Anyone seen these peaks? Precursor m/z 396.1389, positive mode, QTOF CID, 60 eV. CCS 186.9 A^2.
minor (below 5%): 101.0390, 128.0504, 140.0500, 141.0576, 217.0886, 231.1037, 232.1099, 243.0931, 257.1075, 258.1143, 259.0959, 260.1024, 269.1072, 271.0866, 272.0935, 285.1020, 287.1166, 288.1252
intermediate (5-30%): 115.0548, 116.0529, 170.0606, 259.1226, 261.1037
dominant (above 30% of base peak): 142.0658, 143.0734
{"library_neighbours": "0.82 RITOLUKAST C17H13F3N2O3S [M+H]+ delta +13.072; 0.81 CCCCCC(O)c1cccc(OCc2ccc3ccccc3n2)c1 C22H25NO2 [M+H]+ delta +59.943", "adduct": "[M+H]+", "neutral_mass": "395.1304", "formula": "C21H21N3O3S", "precursor_ion": "C21H22N3O3S+", "smiles": "c1ccc2nc(C)cc(C(=O)N3CCc4ccc(S(=O)(=O)N(C)C)cc43)c2c1"}
